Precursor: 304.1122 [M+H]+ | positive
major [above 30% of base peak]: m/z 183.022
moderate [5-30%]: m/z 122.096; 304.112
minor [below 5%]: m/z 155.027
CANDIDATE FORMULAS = C12H18FN3O3S (-1.2 ppm), C13H11F2N7 (+1.7 ppm), C15H17N3O2S (+2.6 ppm); 22 CHNOPSFCl formulas within 5 ppm
FORMULA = C15H17N3O2S
SMILES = Cc1ccc(C)c(NC(=O)CSc2nc(=O)cc(C)[nH]2)c1
INSTRUMENT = Orbitrap ID-X
COLLISION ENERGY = NCE 15%
